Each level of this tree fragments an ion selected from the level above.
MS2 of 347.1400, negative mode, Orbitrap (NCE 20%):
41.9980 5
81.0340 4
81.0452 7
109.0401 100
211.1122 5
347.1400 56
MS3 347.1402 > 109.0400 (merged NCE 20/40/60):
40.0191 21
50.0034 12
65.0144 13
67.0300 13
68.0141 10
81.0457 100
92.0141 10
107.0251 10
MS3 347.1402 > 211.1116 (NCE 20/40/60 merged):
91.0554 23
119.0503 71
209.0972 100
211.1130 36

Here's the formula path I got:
C21H19N2O3- -(C16H14O2)-> C5H5N2O-
C21H19N2O3- -(C6H4N2O2)-> C15H15O-
1. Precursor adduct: [M-H]-
2. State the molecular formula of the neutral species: C21H20N2O3
3. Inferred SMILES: Cc1ccc(C(O)(C(=O)NN=Cc2ccco2)c2ccc(C)cc2)cc1
